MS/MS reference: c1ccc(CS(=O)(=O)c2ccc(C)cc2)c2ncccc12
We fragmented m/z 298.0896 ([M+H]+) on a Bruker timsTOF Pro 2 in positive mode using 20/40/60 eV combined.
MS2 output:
abundant [> 30 %]:
142.066 [C10H8N+]
less abundant [5–30 %]:
115.054, 116.051, 141.058 [C10H7N+], 298.090 [C17H16NO2S+]
low abundance [≤ 5 %]:
139.022 [C7H7OS+]
